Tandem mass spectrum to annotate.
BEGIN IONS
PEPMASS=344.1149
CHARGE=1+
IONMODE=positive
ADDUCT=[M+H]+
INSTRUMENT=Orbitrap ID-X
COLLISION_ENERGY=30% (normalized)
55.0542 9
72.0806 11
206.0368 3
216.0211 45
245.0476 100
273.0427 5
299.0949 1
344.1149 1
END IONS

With [M+H]+ as the ion type, we get M = 344.1149 - 1.0073 = 343.1076.
Elemental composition C18H18ClN3O2 (-3.3 ppm, RDBE 11), picked from 35 formulas within 5 ppm.
Working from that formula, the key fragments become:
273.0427 C14H10ClN2O2+, loss of C4H9N
245.0476 C13H10ClN2O+, loss of C5H9NO
216.0211 C12H7ClNO+, loss of C6H12N2O
72.0806 C4H10N+, loss of C14H9ClN2O2
55.0542 C4H7+, loss of C14H12ClN3O2
Fragment-to-structure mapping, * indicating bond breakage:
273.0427 *C(=O)CNC(=O)c1cncc(-c2ccc(Cl)cc2)c1
245.0476 *CNC(=O)c1cncc(-c2ccc(Cl)cc2)c1
216.0211 *C(=O)c1cncc(-c2ccc(Cl)cc2)c1
72.0806 *NCC1CC1
Structure: O=C(CNC(=O)c1cncc(-c2ccc(Cl)cc2)c1)NCC1CC1 (C18H18ClN3O2).
